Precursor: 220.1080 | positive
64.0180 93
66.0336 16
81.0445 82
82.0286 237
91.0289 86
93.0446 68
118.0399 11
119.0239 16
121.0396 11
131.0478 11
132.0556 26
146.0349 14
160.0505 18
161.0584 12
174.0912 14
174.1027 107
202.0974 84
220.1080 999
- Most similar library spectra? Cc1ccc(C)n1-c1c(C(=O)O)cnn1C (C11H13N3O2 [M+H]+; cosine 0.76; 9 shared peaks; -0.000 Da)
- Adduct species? [M+H]+
- Predicted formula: C11H13N3O2
- Deduced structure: CC(C)Cc1nnc2c(C(=O)O)cccn12
- MS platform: Orbitrap ID-X
- CE: NCE 20/45/60 merged
